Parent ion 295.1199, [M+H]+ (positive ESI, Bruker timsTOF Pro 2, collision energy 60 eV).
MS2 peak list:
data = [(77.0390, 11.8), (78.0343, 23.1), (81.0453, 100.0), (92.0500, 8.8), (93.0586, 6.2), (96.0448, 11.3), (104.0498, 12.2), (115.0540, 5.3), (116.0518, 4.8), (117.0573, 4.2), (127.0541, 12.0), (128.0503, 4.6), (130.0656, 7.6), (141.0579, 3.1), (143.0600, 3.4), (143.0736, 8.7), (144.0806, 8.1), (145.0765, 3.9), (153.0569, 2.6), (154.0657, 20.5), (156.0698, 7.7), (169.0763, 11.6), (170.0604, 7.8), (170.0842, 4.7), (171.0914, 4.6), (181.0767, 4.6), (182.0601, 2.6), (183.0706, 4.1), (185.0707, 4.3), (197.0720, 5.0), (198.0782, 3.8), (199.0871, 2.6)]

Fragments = 154.0657 C11H8N+; 81.0453 C4H5N2+; 78.0343 C5H4N+
Formula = C16H14N4O2
Rdbe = 12
Smiles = O=C(Cn1cccn1)Nc1cccc(Oc2ccccn2)c1
Name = 2-(1H-pyrazol-1-yl)-N-[3-(pyridin-2-yloxy)phenyl]acetamide
